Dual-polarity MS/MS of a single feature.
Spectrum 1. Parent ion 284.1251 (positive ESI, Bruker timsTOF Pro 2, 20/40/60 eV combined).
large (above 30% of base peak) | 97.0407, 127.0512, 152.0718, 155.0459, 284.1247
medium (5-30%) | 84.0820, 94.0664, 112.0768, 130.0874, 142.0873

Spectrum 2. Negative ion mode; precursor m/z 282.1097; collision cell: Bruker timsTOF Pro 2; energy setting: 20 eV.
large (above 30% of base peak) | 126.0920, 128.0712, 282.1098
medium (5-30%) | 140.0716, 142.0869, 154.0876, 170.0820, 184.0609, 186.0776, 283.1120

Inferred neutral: 283.1178 from 284.1251 as [M+H]+; 283.1170 from 282.1097 as [M-H]-
FORMULA: C12H17N3O5
FRAGMENTS: from the [M-H]- precursor, 186.0776 C8H12NO4-, 184.0609 C8H10NO4-, 154.0876 C8H12NO2-, 128.0712 C6H10NO2-, 126.0920 C7H12NO-
SMILES: Cc1noc(COCC(=O)N2CCCC(C(=O)O)C2)n1
